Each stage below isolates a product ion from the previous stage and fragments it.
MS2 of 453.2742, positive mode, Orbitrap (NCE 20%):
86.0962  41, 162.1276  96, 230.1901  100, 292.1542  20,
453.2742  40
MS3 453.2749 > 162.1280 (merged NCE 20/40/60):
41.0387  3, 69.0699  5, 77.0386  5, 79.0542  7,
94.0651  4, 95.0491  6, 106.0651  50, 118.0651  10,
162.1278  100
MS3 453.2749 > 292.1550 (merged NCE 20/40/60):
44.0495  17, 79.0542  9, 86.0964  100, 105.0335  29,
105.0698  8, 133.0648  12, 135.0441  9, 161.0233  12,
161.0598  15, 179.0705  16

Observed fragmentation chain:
C27H37N2O4+ -(C16H21NO4)-> C11H16N+
C27H37N2O4+ -(C11H15N)-> C16H22NO4+
By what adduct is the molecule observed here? [M+H]+. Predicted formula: C27H36N2O4. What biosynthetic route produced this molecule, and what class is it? Terpenoids; Diterpenoids. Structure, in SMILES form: CCOc1cc(CC(=O)NC(CC(C)C)c2ccccc2N2CCCCC2)ccc1C(=O)O. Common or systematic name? Repaglinide.
